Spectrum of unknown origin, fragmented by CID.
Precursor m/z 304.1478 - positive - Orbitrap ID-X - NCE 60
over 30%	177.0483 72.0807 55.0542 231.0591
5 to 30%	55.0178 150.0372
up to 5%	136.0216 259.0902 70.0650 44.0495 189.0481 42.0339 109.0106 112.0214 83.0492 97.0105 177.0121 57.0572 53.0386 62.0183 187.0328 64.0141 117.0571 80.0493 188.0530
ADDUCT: [M+H]+
NEUTRAL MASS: 303.1405
PRECURSOR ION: C16H22N3OS+
FRAGMENTS: 231.0591 C12H11N2OS+, 177.0483 C9H9N2S+, 72.0807 C4H10N+, 55.0542 C4H7+, 55.0178 C3H3O+
FORMULA: C16H21N3OS
RDBE: 8
GROUPS: amide; tertiary amine; benzene ring; thiazole
SMILES: CN(C)CCN(C(=O)C1CCC1)c1nc2ccccc2s1
